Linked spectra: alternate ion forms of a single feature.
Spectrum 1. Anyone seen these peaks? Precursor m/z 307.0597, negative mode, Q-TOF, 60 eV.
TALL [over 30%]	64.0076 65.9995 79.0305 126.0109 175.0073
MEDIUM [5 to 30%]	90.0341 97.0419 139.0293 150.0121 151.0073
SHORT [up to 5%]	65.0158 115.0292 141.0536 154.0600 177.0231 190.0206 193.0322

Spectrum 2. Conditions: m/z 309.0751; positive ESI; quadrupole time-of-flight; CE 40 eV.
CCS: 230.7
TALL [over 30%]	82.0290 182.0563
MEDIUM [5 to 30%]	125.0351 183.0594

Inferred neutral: 308.0670 from 307.0597 as [M-H]-; 308.0678 from 309.0751 as [M+H]+
FORMULA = C13H13ClN4O3
FRAGMENTS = from the [M+H]+ precursor, 182.0563 C7H8N3O3+; 125.0351 C5H5N2O2+
SMILES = Cn1c(N)c(C(=O)Nc2cccc(Cl)c2)c(=O)n(C)c1=O
